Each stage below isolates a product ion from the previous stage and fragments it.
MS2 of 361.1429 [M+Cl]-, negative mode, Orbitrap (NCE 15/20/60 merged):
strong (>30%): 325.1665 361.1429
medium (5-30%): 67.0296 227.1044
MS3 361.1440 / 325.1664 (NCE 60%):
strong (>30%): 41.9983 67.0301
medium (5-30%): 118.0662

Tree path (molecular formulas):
C18H22ClN4O2-, minus ClH gives C18H21N4O2-
- MolecularFormula: C18H22N4O2
- Annotated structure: O=C(NC1CC(Cn2cccn2)CC1O)c1ccnc2c1CCC2
